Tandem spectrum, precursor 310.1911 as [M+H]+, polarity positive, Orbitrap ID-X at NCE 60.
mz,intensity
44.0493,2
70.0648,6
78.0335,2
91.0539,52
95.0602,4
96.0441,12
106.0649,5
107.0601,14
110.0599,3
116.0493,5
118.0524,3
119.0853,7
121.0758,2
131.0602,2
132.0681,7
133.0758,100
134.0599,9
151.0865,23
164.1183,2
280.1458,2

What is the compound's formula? C19H23N3O
Best-matching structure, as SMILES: c1cccc(C(CC)C(=O)N(C)C2CN(c3ccccn3)C2)c1
